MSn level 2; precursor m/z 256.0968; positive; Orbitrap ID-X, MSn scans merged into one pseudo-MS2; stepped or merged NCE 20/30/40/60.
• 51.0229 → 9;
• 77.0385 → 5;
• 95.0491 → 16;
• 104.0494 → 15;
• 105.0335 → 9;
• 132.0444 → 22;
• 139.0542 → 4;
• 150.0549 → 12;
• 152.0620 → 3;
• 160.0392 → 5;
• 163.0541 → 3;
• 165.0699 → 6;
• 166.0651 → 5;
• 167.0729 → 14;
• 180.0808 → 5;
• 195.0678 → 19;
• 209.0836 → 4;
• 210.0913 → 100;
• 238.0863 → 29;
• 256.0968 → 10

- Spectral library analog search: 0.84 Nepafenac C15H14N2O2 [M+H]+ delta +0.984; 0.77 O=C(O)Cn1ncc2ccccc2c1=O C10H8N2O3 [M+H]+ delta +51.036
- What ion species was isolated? [M+H]+
- Exact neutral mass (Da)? 255.0895
- State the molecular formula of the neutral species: C15H13NO3
- Which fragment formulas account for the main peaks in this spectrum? 238.0863 C15H12NO2+; 210.0913 C14H12NO+; 195.0678 C13H9NO+; 132.0444 C8H6NO+; 104.0494 C7H6N+
- Can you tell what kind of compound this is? Benzophenones
- Functional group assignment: carboxylic acid, ketone, aniline nitrogen, benzene ring
- Molecular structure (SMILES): c1ccccc1C(=O)c1cccc(CC(=O)O)c1N
- What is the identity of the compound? Amfenac
